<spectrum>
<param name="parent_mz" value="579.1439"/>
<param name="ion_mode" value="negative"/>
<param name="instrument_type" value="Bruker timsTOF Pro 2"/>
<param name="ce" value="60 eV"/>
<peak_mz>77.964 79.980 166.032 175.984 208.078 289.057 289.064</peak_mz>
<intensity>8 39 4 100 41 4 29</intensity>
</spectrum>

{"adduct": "[2M-H]-", "formula": "C11H18N2O3S2", "fragments": "175.984 C5H6NO2S2-, 166.032 C8H8NOS-, 79.980 H2NO2S-, 77.964 NO2S-", "smiles": "CC(C)CC(=O)NCCc1ccc(S(N)(=O)=O)s1"}
